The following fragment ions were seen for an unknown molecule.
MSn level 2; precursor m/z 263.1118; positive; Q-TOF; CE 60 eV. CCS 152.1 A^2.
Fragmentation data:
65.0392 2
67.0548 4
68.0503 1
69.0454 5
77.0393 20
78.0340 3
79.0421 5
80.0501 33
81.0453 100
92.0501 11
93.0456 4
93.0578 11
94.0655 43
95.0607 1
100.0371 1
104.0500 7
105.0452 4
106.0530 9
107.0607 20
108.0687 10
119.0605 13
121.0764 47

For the [M+H]+ case the neutral comes to 263.1118 - 1.0073 = 262.1045 Da.
16 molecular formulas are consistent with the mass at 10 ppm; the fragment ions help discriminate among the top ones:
C10H13F3N4O +1.4 ppm, 100%
C8H10N10O +2.4 ppm, 100%
C13H12F2N4 +5.8 ppm, 100%
C10H16F2N4S -7.1 ppm, 100%
C12H14N4O3 -7.9 ppm, 100%
Equal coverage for C10H13F3N4O and C8H10N10O in the MS/MS; the formula we report is C10H13F3N4O (+1.4 ppm, RDBE 5).
Product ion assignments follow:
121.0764 C7H9N2+, loss of C3H5F3N2O
119.0605 C7H7N2+, loss of C3H7F3N2O
107.0607 C6H7N2+, loss of C4H7F3N2O
94.0655 C6H8N+, loss of C4H6F3N3O
81.0453 C4H5N2+, loss of C6H9F3N2O
Bond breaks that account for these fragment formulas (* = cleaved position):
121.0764 *CCCC(*)c1ccn[nH]1
119.0605 *CCCC(*)c1ccn[nH]1
107.0607 *CCC(*)c1ccn[nH]1
81.0453 *C(*)c1ccn[nH]1
Structure: FC(F)(F)CNC(=O)N1CCCC1c1ccn[nH]1 (C10H13F3N4O).
